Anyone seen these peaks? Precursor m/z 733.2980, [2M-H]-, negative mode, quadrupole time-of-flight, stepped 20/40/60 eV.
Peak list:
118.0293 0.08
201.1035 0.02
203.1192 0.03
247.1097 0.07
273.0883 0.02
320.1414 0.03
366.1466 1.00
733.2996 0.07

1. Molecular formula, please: C20H21N3O4
2. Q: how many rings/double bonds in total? 12
3. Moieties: carboxylic acid, amide, benzene ring, pyridine, piperidine
4. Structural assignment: O=C(Cc1cccnc1)Nc1cccc(C(=O)N2CCCCC2C(=O)O)c1
